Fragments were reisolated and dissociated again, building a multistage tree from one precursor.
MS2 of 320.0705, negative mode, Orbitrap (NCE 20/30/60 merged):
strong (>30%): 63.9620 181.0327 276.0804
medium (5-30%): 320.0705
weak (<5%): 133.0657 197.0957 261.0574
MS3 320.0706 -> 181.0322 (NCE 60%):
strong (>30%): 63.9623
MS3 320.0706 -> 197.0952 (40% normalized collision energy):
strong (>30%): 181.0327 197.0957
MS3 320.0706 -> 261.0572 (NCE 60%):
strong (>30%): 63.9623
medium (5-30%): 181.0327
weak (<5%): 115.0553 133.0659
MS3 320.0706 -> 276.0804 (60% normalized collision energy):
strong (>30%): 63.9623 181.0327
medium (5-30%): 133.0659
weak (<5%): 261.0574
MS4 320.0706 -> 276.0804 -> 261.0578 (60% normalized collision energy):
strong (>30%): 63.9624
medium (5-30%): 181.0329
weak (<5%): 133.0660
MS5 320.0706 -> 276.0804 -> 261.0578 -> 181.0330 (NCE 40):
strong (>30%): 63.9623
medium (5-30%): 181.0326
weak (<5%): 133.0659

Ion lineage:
C14H14N3O4S- -(C5H5N3O2)-> C9H9O2S-
C14H14N3O4S- -(C2H3O2)-> C12H11N3O2S-
C14H14N3O4S- -(CO2)-> C13H14N3O2S- -(CH3)-> C12H11N3O2S- -(C3H2N3)-> C9H9O2S-
Adduct: [M-H]-
Formula: C14H15N3O4S
Smiles: Cn1ncc(NS(=O)(=O)c2ccc3c(c2)CCC3)c1C(=O)O
